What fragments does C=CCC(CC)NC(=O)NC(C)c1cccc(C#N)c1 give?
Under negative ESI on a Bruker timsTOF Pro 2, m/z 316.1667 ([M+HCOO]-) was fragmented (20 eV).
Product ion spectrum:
98.098 4
102.035 3
145.077 5
171.057 25
188.083 100
270.161 73
